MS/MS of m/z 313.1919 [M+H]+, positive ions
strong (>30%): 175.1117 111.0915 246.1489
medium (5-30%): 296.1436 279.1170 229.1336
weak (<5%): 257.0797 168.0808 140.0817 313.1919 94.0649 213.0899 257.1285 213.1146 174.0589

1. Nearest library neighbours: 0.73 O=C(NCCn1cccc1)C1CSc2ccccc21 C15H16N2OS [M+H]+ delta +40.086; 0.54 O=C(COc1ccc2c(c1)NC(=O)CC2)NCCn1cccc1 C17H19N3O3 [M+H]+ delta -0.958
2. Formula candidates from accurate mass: C13H30Cl2N4 (-0.4 ppm), C16H25FN2O3 (-1.0 ppm), C11H26ClFN6O (+1.8 ppm), C19H24N2O2 (+2.7 ppm), C9H25FN8OS (-3.1 ppm); 14 CHNOPSFCl formulas within 5 ppm
3. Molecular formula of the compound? C19H24N2O2
4. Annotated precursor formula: C19H25N2O2+
5. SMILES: CC1(C)CCc2cc(CC(=O)NCCn3cccc3)ccc2O1
6. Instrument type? Orbitrap ID-X
7. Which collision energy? 30% (normalized)
